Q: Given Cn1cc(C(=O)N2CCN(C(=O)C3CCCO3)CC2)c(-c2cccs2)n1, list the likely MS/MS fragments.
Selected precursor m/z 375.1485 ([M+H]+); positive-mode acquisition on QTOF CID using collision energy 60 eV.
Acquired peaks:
    mz=91.0546; abundance=4
    mz=121.0114; abundance=2
    mz=122.0065; abundance=20
    mz=134.0068; abundance=3; annotation=C7H4NS+
    mz=134.0190; abundance=2
    mz=135.0267; abundance=3
    mz=136.0222; abundance=3
    mz=150.0016; abundance=28
    mz=163.0335; abundance=7; annotation=C8H7N2S+
    mz=191.0282; abundance=100; annotation=C9H7N2OS+
CCS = 188.3
